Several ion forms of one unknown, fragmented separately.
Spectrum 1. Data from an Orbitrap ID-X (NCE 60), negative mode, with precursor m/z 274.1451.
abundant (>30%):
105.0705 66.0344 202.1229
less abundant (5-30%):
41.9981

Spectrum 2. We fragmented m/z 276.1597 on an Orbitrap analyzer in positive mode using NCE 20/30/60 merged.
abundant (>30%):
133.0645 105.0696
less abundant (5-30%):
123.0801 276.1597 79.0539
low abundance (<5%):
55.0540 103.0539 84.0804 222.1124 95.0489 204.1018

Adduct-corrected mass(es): 275.1524 from 274.1451 as [M-H]-, 275.1524 from 276.1597 as [M+H]+.
{"formula": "C16H21NO3", "fragments": "from the [M+H]+ precursor, 133.0645 C9H9O+; 105.0696 C8H9+; 103.0539 C8H7+; 79.0539 C6H7+; 55.0540 C4H7+", "smiles": "Cc1ccc(C(=O)N(CCC(=O)O)CC2CC2)cc1C"}
